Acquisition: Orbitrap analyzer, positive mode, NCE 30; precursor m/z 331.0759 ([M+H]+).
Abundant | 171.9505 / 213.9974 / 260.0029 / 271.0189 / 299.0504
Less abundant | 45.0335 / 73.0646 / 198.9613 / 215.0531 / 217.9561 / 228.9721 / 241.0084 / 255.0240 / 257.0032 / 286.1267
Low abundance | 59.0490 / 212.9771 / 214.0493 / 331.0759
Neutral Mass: 330.0691
Precursor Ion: C12H20BrN4O2+
Fragments: 299.0504 C11H16BrN4O+; 271.0189 C9H12BrN4O+; 213.9974 C7H9BrN3+
Neutral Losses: CH4O (methanol) to 299.0504
Formula: C12H19BrN4O2
Rdbe: 5
Groups: amide, methoxy, aniline nitrogen, pyrimidine, aryl bromide
Smiles: COCCCNC(=O)c1nc(NC(C)C)ncc1Br
